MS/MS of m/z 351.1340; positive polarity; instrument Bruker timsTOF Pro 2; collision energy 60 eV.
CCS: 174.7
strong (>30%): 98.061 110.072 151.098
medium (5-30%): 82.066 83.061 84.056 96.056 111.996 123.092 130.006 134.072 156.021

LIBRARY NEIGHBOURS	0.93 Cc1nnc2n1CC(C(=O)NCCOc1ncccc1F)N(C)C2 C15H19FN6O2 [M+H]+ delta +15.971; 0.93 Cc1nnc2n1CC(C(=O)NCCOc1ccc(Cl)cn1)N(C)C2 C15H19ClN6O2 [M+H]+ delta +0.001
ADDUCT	[M+H]+
FORMULA	C15H19ClN6O2
PRECURSOR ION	C15H20ClN6O2+
SMILES	Cc1nnc2n1CC(C(=O)NCCOc1ncccc1Cl)N(C)C2
NAME	N-{2-[(3-chloropyridin-2-yl)oxy]ethyl}-3,7-dimethyl-5H,6H,7H,8H-[1,2,4]triazolo[4,3-a]pyrazine-6-carboxamide
